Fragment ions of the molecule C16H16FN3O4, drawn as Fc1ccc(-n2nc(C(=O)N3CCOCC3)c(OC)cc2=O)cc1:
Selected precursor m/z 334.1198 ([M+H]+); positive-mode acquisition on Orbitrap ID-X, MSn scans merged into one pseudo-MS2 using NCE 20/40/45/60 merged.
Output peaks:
- low abundance (below 5%): 69.0134
- less abundant (5-30%): 114.0545 [C5H8NO2+]	113.0395	265.0615	247.0511 [C12H8FN2O3+]	74.0150	42.0337 [C2H4N+]	95.0290 [C6H4F+]
- abundant (above 30% of base peak): 334.1191 [C16H17FN3O4+]	123.0349	70.0284 [C3H4NO+]	75.0228 [C6H3+]
